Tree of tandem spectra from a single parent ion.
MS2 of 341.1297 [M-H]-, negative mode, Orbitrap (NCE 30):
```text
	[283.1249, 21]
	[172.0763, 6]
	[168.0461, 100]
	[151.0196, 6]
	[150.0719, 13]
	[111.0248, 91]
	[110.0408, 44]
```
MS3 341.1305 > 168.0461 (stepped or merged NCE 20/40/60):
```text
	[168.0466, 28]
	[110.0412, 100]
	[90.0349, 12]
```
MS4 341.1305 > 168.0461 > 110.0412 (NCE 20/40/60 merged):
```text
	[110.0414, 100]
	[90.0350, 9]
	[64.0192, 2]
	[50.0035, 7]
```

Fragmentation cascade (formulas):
C19H18FN2O3- -(C11H11NO)-> C8H7FNO2- -(C2H2O2)-> C6H5FN-
{"formula": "C19H19FN2O3", "smiles": "O=C(COc1ccc(F)cc1)NC1CCC(=O)NC1c1ccccc1"}
